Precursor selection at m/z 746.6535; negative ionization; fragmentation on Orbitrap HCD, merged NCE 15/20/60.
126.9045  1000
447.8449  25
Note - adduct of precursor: [M-H]-
Calculate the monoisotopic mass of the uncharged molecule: 747.6602
What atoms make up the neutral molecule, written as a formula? C14H8I4O4
Fragment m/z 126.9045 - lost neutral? C14H7I3O4
Signature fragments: 126.9045 = iodide
Determine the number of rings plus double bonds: 9
What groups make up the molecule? carboxylic acid; phenol; benzene ring
Connectivity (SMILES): Ic1cc(CC(=O)O)cc(I)c1Oc1cc(I)c(O)c(I)c1
Name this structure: Tetrac
